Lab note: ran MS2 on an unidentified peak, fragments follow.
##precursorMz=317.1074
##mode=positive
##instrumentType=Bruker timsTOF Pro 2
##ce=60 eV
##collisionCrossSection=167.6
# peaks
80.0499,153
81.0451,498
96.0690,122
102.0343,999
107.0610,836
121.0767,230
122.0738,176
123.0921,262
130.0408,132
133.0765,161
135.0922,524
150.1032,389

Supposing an [M+H]+ ion, M works out to 317.1074 - 1.0073 = 316.1001 Da.
formula_candidates=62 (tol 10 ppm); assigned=C15H16N4O2S; error=+2.3 ppm; rdbe=10
Explaining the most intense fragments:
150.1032 C8H12N3+, loss of C7H5NO2S
135.0922 C8H11N2+, loss of C7H6N2O2S
107.0610 C6H7N2+, loss of C9H10N2O2S
102.0343 C7H4N+, loss of C8H13N3O2S
81.0451 C4H5N2+, loss of C11H12N2O2S
Q: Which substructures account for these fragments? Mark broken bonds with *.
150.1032 *NCc1cnn2c1CCCC2
135.0922 *Cc1cnn2c1CCCC2
102.0343 *c1cccc(C#N)c1
Verdict: N#Cc1cccc(S(=O)(=O)NCc2cnn3c2CCCC3)c1 (formula C15H16N4O2S).
